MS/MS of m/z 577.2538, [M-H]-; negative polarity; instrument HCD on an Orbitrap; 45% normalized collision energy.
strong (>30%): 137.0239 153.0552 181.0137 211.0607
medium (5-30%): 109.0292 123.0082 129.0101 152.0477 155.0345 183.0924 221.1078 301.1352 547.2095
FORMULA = C32H38N2O8
CLASS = Alkaloids and derivatives > Yohimbine alkaloids
NP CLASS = Alkaloids > Tryptophan alkaloids > Yohimbine-like alkaloids
SMILES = COC(=O)C1C2CC3c4[nH]c5ccccc5c4CCN3CC2CC(OC(=O)c2cc(OC)c(OC)c(OC)c2)C1OC
NAME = Deserpidine
MAIN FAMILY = Apocynaceae
